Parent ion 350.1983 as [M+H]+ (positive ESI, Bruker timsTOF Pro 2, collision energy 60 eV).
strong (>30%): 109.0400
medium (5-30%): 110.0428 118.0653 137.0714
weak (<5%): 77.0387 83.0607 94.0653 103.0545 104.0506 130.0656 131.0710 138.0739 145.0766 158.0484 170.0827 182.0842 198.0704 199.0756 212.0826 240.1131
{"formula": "C20H23N5O", "smiles": "CCn1nc(C)cc1C(=O)Nc1c(C)c(C2CC2)nn1-c1ccccc1"}
